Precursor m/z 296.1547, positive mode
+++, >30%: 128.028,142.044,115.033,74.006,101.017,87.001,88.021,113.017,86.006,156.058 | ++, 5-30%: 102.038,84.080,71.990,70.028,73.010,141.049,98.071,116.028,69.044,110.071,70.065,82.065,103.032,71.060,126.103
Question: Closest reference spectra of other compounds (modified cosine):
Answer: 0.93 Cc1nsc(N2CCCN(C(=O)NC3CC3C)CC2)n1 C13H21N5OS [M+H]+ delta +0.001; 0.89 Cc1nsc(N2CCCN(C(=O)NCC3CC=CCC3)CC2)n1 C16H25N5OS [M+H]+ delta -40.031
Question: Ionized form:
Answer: [M+H]+
Question: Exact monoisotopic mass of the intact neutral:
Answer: 295.1467
Question: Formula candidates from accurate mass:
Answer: C13H21N5OS (+2.5 ppm), C18H18FN3 (-3.6 ppm), C12H26ClN3OS (-3.7 ppm), C10H19F2N5O3 (+6.2 ppm), C14H22N3O2P (+8.3 ppm); 19 CHNOPSFCl formulas within 10 ppm
Question: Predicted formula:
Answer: C13H21N5OS
Question: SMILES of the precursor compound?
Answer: Cc1nsc(N2CCCN(C(=O)NCC3CC3)CC2)n1
Question: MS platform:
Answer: Bruker timsTOF Pro 2
Question: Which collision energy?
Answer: 60 eV
Question: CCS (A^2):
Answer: 162.8
